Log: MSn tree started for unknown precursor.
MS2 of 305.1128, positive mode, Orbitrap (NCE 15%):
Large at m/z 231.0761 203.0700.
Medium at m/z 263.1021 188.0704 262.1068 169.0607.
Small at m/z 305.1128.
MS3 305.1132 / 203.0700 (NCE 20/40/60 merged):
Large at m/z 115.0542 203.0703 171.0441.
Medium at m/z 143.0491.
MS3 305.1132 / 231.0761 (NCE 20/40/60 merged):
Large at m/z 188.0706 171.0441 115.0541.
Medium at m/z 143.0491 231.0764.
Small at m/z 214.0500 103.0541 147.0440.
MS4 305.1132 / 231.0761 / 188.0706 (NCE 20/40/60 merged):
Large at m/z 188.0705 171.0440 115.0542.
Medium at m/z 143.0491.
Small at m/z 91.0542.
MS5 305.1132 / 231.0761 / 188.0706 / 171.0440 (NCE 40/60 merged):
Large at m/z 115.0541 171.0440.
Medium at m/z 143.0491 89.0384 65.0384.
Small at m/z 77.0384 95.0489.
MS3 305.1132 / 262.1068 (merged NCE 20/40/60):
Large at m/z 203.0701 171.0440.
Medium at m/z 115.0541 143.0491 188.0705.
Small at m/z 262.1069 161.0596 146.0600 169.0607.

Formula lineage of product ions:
C15H17N2O5+, minus C3H6N2O2 gives C12H11O3+
C15H17N2O5+, minus C3H6O2 gives C12H11N2O3+, minus CHNO gives C11H10NO2+, minus H3N gives C11H7O2+
C15H17N2O5+, minus CHNO gives C14H16NO4+
1. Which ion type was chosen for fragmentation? [M+H]+
2. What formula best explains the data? C15H16N2O5
3. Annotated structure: COC(=O)C1C2c3ccccc3OC1(C)NC(=O)N2C(C)=O
4. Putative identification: (Chimeric precursor selection)
